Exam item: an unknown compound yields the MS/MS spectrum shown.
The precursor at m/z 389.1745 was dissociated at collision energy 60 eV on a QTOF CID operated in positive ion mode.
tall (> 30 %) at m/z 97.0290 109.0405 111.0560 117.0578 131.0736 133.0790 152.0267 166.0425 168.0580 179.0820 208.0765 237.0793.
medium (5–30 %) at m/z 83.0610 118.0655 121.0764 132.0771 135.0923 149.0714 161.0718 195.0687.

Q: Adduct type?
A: [M+H]+
Q: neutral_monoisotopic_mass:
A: 388.1666
Q: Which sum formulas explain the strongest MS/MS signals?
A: 179.0820 C9H11N2O2+; 168.0580 C9H11ClN+; 166.0425 C9H9ClN+; 152.0267 C8H7ClN+; 131.0736 C9H9N+; 111.0560 C5H7N2O+; 109.0405 C5H5N2O+; 97.0290 C5H5O2+
Q: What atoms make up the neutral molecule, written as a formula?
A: C20H25ClN4O2
Q: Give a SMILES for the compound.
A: Cc1ccc(Cl)cc1N1CCN(C(=O)C2CCOC2c2nccn2C)CC1
